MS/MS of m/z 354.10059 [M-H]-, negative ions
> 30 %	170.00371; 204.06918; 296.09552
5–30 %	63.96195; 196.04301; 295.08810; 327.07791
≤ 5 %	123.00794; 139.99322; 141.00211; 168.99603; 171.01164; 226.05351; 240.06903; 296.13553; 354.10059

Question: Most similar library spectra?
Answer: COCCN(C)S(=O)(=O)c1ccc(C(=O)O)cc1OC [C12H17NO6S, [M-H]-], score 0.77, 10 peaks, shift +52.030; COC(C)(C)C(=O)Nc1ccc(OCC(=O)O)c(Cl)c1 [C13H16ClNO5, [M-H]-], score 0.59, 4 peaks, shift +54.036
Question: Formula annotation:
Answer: C16H21NO6S
Question: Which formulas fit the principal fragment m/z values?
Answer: 327.07791 C14H17NO6S-; 296.09552 C14H18NO4S-; 295.08810 C14H17NO4S-; 240.06903 C11H14NO3S-; 204.06918 C8H14NO3S-; 196.04301 C9H10NO2S-; 170.00371 C7H6O3S-; 63.96195 O2S-
Question: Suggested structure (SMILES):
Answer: COc1cc(C(=O)O)ccc1S(=O)(=O)N(CC1CCOC1)C1CC1
Question: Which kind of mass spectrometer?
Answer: Orbitrap ID-X
Question: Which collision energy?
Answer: NCE 30
